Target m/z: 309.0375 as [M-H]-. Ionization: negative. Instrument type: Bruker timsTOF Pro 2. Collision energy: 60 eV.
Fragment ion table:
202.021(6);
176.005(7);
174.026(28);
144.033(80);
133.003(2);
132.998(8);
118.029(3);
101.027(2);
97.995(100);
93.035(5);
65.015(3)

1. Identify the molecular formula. C13H14N2O3S2
2. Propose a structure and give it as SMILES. CC(C)S(=O)(=O)c1ccc(C(=O)Nc2nccs2)cc1
3. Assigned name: 4-(propane-2-sulfonyl)-N-(1,3-thiazol-2-yl)benzamide
